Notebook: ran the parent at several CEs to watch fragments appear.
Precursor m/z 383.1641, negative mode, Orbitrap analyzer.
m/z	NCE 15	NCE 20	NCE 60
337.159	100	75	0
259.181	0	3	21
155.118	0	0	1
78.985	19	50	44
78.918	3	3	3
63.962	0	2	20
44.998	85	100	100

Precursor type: [M+HCOO]-. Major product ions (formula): 337.159 C17H25N2O3S-, 259.181 C16H23N2O-, 78.985 CH3O2S-, 63.962 O2S-. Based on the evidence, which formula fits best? C17H26N2O3S. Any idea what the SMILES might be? CC(NC(=O)CN(C1CCCCC1)S(C)(=O)=O)c1ccccc1.
